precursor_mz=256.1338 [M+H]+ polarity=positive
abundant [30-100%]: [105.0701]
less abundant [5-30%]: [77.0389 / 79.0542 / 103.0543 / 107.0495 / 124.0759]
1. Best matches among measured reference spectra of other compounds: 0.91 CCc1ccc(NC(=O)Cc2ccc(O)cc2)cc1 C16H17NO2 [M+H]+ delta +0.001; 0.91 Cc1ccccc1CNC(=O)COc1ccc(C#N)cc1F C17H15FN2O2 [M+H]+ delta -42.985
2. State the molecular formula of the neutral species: C16H17NO2
3. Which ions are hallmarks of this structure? 77.0389 = phenyl
4. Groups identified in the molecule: amide, phenol, benzene ring
5. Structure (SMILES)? Cc1ccc(CC(=O)Nc2ccc(C)cc2O)cc1
6. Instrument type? Bruker timsTOF Pro 2
7. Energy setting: 40 eV
8. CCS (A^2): 160.1
